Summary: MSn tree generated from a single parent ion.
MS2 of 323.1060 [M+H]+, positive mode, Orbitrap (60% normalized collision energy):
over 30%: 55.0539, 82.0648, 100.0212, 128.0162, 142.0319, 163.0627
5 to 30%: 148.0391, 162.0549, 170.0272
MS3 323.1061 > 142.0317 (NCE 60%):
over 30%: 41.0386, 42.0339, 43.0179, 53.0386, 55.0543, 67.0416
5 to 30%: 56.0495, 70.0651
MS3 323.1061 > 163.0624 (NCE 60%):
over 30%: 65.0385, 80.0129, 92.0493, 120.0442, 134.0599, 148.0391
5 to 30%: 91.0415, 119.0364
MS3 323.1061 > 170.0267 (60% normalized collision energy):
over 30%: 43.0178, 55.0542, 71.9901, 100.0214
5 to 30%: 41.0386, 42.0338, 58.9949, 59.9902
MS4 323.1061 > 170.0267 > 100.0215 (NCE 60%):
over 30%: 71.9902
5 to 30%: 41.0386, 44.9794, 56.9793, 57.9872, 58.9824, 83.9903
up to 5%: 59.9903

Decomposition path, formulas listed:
C15H19N2O4S+ -(C9H11NO3)-> C6H8NOS+
C15H19N2O4S+ -(C6H10NO2S)-> C9H9NO2+
C15H19N2O4S+ -(C8H11NO2)-> C7H8NO2S+ -(C3H2O2)-> C4H6NS+
Which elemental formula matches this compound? C15H18N2O4S
Can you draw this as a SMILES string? COc1ccc(NC(=O)CSc2nc(C)c(C)o2)cc1OC
